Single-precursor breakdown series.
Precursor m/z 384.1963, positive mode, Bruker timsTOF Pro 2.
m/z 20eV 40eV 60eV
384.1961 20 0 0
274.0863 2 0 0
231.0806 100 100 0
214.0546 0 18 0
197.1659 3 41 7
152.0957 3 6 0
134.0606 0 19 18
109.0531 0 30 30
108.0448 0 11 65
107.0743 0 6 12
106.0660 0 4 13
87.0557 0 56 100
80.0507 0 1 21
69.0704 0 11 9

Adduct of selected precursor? [M+H]+. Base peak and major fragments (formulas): 214.0546 C9H12NO3S+, 197.1659 C11H21N2O+, 134.0606 C8H8NO+, 109.0531 C6H7NO+, 108.0448 C6H6NO+, 107.0743 C7H9N+, 106.0660 C7H8N+, 87.0557 C3H7N2O+. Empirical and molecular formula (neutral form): C18H29N3O4S. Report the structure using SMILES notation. CC1CCCC(NC(=O)NCCOc2ccc(NS(C)(=O)=O)cc2)CC1.
